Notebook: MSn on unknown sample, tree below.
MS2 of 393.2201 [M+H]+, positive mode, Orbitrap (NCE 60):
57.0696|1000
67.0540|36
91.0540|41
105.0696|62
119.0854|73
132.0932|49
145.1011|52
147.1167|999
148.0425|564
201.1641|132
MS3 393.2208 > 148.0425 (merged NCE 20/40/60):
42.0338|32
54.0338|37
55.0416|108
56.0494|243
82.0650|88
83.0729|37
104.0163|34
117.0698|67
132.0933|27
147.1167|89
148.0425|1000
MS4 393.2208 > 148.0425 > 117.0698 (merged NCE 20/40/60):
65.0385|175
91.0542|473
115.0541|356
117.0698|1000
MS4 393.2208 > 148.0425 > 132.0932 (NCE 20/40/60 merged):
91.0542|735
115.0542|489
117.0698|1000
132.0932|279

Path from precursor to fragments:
C21H33N2O3S+ -(C16H23NO)-> C5H10NO2S+
formula: C21H32N2O3S
smiles: C1CCCC1(NC(=O)CN1CCS(=O)(=O)CC1)c1ccc(C(C)(C)C)cc1
